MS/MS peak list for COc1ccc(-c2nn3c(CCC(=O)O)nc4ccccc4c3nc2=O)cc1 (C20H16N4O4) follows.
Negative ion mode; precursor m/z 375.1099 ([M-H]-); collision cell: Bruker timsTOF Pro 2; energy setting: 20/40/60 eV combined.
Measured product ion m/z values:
m/z 118.030 (114)
m/z 132.022 (29)
m/z 198.067 (767)
m/z 260.082 (31)
m/z 272.085 (22) <C17H10N3O->
m/z 273.089 (35)
m/z 287.069 (24)
m/z 287.082 (21)
m/z 288.078 (70) <C17H10N3O2->
m/z 303.101 (50)
m/z 331.120 (999) <C19H15N4O2->
m/z 375.110 (100) <C20H15N4O4->
